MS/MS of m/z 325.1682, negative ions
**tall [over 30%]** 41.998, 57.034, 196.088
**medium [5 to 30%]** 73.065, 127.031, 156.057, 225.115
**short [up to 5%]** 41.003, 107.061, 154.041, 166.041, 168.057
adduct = [M-H]-
candidate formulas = C15H23FN4O3 (+0.2 ppm), C12H28Cl2N6 (+0.7 ppm), C15H31FO2S2 (+1.6 ppm), C9H24FN8O2P (+3.3 ppm), C13H28FN2O4P (-4.9 ppm); 15 CHNOPSFCl formulas within 5 ppm
formula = C15H23FN4O3
rdbe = 6
groups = carbamate, pyrimidine, aryl fluoride
smiles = Cc1nc(N(C)CC2CN(C(=O)OC(C)(C)C)C2)[nH]c(=O)c1F
instrument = Orbitrap ID-X
collision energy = NCE 60%
